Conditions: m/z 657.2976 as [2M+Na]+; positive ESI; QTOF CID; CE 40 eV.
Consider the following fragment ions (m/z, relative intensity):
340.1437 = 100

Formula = C17H20FN3O2
Fragments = 340.1437 C17H20FN3NaO2+
